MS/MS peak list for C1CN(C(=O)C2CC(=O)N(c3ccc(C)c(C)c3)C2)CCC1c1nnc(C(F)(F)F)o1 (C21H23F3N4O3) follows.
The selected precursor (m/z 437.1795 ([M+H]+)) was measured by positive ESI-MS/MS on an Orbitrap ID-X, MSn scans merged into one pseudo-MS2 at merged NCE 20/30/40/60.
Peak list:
77.039 = 20 / 79.054 = 21 / 91.054 = 14 / 95.049 = 12 / 103.054 = 10 /
105.070 = 22 / 106.078 = 8 / 134.096 = 100
